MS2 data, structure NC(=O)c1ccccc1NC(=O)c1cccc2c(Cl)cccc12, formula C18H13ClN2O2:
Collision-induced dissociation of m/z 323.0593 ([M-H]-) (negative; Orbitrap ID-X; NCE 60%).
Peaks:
	305.0472/80% (C18H10ClN2O-)
	161.0346/31% (C8H5N2O2-)
	117.0455/10% (C7H5N2-)
	92.0499/21% (C6H6N-)
	41.9980/100% (CNO-)
